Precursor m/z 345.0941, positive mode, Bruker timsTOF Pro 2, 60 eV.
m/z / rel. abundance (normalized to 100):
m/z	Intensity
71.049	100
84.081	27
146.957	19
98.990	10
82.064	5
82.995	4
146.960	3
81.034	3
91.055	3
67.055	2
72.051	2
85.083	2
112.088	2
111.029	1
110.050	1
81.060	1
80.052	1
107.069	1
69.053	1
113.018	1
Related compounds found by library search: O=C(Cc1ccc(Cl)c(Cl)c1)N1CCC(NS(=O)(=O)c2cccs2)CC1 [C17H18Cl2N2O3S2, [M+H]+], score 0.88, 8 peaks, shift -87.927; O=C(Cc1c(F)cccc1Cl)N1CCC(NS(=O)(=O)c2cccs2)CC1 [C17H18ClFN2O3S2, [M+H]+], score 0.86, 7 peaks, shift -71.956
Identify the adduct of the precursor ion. [M+H]+
Which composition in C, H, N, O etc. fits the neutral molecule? C14H20N2O4S2
Substructure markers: 84.081 = tetrahydropyridinium (piperidine type)
Calc. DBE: 6
Please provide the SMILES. O=C(C1CCCO1)N1CCC(NS(=O)(=O)c2cccs2)CC1
Record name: N-[1-(oxolane-2-carbonyl)piperidin-4-yl]thiophene-2-sulfonamide
